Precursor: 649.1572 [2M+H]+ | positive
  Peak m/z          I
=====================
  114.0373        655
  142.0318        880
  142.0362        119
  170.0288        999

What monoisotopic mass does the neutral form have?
324.0755
What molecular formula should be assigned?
C12H15F3N2O3S
Top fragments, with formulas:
142.0318 C6H8NOS+; 114.0373 C5H8NS+
What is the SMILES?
C1(O)(C(F)(F)F)CCN(C(=O)Cn2c(C)c(C)sc2=O)C1
Instrument:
Bruker timsTOF Pro 2
Which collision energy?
60 eV
CCS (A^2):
217.8
